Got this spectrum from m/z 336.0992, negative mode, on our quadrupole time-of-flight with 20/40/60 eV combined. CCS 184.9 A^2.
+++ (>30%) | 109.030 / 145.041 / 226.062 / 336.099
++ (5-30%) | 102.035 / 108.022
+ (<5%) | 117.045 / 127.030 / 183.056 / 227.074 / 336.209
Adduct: [M-H]-
Candidate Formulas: C18H15N3O4 (+0.7 ppm), C9H21ClFN3O7 (+3.8 ppm), C10H19F4N3O3S (-5.5 ppm); 71 CHNOPSFCl formulas within 10 ppm
Formula: C18H15N3O4
Fragments: 226.062 C12H8N3O2-, 145.041 C8H5N2O-, 109.030 C6H5O2-
Smiles: N(CC1COc2ccccc2O1)C(=O)c1n[nH]c(=O)c2ccccc12
